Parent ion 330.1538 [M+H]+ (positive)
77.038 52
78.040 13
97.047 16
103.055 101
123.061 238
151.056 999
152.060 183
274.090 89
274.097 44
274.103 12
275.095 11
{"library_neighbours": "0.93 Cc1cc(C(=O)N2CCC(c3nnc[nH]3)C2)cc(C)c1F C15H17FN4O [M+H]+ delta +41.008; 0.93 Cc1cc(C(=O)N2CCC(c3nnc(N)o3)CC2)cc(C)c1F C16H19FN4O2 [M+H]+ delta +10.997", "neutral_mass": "329.1461", "formula": "C16H24FNO3S", "smiles": "Cc1cc(C(=O)N(CCS(C)(=O)=O)C(C)(C)C)cc(C)c1F", "instrument": "Bruker timsTOF Pro 2", "collision_energy": "stepped 20/40/60 eV", "ccs": "172.8"}
